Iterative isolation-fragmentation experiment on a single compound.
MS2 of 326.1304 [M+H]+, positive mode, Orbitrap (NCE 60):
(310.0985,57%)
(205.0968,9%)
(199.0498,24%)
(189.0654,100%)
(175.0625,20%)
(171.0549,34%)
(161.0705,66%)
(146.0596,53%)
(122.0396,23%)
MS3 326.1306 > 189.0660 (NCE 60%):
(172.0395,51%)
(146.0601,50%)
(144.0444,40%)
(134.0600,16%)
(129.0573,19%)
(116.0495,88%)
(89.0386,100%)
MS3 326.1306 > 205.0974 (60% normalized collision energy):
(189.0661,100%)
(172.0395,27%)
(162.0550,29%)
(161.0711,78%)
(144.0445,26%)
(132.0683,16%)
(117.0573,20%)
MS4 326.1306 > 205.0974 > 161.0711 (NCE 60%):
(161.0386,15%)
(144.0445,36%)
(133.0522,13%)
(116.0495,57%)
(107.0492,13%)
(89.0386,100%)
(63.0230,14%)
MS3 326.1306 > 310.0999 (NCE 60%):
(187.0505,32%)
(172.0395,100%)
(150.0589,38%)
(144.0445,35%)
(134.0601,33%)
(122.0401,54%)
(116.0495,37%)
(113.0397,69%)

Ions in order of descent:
C18H17FN3O2+ -(CH4)-> C17H13FN3O2+
Formula	C18H16FN3O2
Class	Benzenoids > Phenol ethers > Anisoles
Smiles	COc1cc2c(cc1OC)-c1[nH]nc(Nc3cccc(F)c3)c1C2
